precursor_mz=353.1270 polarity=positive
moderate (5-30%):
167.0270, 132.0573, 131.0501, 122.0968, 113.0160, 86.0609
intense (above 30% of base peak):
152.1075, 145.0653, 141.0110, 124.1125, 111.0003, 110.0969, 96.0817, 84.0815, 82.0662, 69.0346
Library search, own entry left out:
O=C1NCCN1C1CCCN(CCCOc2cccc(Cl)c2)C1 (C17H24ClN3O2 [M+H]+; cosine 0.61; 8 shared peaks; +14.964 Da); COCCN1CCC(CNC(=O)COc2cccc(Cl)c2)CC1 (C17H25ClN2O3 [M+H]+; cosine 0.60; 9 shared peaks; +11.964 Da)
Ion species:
[M+H]+
neutral_monoisotopic_mass:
352.1190
Formula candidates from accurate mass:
C17H21ClN2O4 (+2.1 ppm), C9H19F3N4O7 (-2.4 ppm), C14H25ClN2O4S (-7.5 ppm), C10H20N6O6S (+9.1 ppm); 88 CHNOPSFCl formulas within 10 ppm
Molecular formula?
C17H21ClN2O4
Formula, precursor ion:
C17H22ClN2O4+
Marker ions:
84.0815 = tetrahydropyridinium (piperidine type)
Structure, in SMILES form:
NC(=O)C1CCC(C(=O)N2CCC(Oc3ccccc3Cl)CC2)O1
Instrument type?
Bruker timsTOF Pro 2
Which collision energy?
60 eV
Collision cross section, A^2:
182.4
